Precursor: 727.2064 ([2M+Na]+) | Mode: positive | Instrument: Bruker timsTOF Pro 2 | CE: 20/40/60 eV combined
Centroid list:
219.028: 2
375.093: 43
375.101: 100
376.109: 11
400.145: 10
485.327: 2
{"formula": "C16H20N2O5S", "rdbe": "8"}
